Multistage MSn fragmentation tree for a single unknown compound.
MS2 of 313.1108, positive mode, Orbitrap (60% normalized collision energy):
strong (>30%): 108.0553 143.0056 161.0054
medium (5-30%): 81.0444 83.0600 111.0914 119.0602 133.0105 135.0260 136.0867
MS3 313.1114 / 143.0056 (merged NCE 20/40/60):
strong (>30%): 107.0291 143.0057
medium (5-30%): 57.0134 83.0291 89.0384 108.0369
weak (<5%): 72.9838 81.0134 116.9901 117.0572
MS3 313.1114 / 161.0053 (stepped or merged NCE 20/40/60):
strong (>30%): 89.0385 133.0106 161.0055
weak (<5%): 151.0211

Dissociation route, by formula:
C16H17N4OS+, minus C7H12N4 gives C9H5OS+
1. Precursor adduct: [M+H]+
2. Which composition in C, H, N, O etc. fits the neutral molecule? C16H16N4OS
3. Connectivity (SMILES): CCn1ncc(C=NNC(=O)c2csc3ccccc23)c1C
